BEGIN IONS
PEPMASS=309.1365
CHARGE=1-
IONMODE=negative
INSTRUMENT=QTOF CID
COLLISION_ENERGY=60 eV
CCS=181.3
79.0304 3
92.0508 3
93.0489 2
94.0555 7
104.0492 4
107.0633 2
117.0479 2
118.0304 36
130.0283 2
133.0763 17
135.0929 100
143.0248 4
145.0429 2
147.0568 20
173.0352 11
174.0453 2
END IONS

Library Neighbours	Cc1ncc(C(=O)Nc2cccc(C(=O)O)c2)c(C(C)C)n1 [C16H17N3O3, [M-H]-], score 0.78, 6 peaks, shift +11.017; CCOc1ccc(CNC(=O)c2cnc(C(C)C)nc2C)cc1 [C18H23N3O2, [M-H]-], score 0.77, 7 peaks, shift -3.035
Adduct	[M-H]-
Formula	C17H18N4O2
Precursor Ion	C17H17N4O2-
Groups	amide; lactam; benzene ring; pyrazole
Smiles	O=C1NCc2ccc(NC(=O)c3n[nH]c4c3CCCCC4)cc21
Name	N-(3-oxo-2,3-dihydro-1H-isoindol-5-yl)-1H,4H,5H,6H,7H,8H-cyclohepta[c]pyrazole-3-carboxamide
